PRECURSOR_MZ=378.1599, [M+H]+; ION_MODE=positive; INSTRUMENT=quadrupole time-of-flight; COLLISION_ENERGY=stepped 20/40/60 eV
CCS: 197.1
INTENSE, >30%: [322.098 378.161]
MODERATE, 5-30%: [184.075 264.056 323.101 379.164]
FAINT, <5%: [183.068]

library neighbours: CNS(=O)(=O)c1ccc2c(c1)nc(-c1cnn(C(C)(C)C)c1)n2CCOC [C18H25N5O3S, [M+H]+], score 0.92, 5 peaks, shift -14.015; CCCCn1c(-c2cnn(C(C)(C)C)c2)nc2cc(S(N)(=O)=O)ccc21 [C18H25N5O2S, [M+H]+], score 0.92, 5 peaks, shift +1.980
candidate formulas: C17H23N5O3S (+1.2 ppm), C16H25ClF5NO (-4.9 ppm), C14H19N9O4 (-9.0 ppm); 93 CHNOPSFCl formulas within 10 ppm
formula: C17H23N5O3S
precursor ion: C17H24N5O3S+
fragments: 322.098 C13H16N5O3S+, 264.056 C10H10N5O2S+
neutral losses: C4H8 (butene) to 322.098
groups: methoxy; sulfonamide; benzene ring; imidazole; pyrazole
smiles: COCCn1c(-c2cnn(C(C)(C)C)c2)nc2cc(S(N)(=O)=O)ccc21
